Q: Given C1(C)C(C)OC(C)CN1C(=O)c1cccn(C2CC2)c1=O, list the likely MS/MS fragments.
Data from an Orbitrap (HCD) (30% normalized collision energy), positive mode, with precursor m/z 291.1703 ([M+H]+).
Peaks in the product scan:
109.039 (3) = C5H5N2O+ | 112.112 (2) = C7H14N+ | 144.044 (6) = C9H6NO+ | 152.082 (2) | 162.055 (28) = C9H8NO2+ | 180.065 (100) | 207.124 (9) | 291.171 (4) = C16H23N2O3+
